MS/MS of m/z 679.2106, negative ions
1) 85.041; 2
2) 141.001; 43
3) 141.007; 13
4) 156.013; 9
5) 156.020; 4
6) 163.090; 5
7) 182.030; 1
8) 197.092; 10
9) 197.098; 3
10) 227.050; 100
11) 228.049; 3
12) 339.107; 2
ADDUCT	[2M-H]-
NEUTRAL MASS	340.1093
FORMULA	C15H20N2O5S
FRAGMENTS	197.092 C9H13N2O3-; 163.090 C6H15N2OS-; 156.013 C6H6NO2S-; 141.001 C6H5O2S-
SMILES	C(C)(NS(=O)(=O)c1ccccc1)C(=O)NC(CC(=O)O)C1CC1
INSTRUMENT	Bruker timsTOF Pro 2
COLLISION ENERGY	60 eV
CCS	240.1
